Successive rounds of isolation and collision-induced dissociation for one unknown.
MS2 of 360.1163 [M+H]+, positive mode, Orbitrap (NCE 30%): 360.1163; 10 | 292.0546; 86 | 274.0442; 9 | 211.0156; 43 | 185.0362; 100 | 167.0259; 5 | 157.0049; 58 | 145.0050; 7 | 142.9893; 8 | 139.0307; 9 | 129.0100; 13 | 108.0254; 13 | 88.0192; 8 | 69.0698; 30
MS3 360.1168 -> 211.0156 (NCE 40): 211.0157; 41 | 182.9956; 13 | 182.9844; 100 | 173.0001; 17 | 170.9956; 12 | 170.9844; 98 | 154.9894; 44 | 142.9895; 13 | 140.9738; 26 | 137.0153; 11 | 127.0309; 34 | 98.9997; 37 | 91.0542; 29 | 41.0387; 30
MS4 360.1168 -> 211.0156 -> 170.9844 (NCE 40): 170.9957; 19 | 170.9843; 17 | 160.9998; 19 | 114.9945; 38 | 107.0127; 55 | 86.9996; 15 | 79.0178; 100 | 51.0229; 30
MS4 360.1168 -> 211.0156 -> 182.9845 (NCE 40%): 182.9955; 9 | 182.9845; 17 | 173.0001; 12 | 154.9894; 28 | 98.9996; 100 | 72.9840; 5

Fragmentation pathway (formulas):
C17H21ClF2NO3+ -(C7H13F2N)-> C10H8ClO3+ -(C3H4)-> C7H4ClO3+
C17H21ClF2NO3+ -(C7H13F2N)-> C10H8ClO3+ -(C2H4)-> C8H4ClO3+
Q: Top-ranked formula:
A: C17H20ClF2NO3
Q: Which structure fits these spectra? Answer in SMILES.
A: O=C(c1cc(Cl)c2c(c1)OCCCO2)N(CC(F)F)CC1CCC1
